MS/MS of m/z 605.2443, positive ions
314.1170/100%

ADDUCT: [2M+Na]+
NEUTRAL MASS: 291.1271
FORMULA: C16H18FNO3
INSTRUMENT: Bruker timsTOF Pro 2
COLLISION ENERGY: stepped 20/40/60 eV
CCS: 238.0
